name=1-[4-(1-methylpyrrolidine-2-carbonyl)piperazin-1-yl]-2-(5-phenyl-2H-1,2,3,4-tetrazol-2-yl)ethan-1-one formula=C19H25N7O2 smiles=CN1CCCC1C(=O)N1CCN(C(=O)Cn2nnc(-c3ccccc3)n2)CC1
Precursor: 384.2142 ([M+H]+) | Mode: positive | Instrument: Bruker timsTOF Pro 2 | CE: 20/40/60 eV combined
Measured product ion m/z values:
Big peaks, above 30% of base peak	84.0814 [C5H10N+]	253.1663	384.2145 [C19H26N7O2+]
Mid-size peaks, 5-30%	356.2088	82.0658 [C5H8N+]
Small peaks, below 5%	273.1360	222.1611 [C12H20N3O+]
CCS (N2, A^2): 187.3
